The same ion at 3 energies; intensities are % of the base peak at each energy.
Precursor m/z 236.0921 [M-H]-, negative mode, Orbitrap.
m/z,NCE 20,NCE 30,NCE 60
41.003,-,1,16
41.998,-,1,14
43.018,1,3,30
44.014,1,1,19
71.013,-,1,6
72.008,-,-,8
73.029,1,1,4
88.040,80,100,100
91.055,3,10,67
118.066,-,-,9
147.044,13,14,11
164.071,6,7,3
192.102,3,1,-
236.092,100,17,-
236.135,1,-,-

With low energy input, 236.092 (C12H14NO4-) is the prominent product ion; with high energy input, 88.040 (C3H6NO2-) is.
FORMULA	C12H15NO4
NP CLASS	Amino acids and Peptides; Small peptides
SMILES	CC(O)C(=O)NC(Cc1ccccc1)C(=O)O
NAME	N-lactoyl-phenylalanine
REPORTED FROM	Mus musculus, Homo sapiens, Equus ferus, Equus caballus
